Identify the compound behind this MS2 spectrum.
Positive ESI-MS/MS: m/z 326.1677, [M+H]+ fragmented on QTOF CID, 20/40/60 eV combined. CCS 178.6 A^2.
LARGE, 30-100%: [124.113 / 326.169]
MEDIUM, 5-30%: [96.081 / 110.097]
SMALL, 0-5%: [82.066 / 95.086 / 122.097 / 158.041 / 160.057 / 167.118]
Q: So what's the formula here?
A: C16H21F2N3O2
Q: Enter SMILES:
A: O=C(NCC12CCCN1CCC2)c1cc(OCC(F)F)ccn1
